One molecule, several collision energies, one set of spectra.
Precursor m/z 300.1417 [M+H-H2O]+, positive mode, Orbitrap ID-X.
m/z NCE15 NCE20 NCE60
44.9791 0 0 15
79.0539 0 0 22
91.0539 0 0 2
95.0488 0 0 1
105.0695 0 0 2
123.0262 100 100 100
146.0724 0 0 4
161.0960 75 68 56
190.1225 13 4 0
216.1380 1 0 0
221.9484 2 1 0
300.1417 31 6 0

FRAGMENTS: 190.1225 C12H16NO+, 161.0960 C11H13O+, 123.0262 C7H7S+, 79.0539 C6H7+
FORMULA: C18H23NO2S
SMILES: CC(C)(C)c1ccc(C(=O)NCCC(O)c2cccs2)cc1
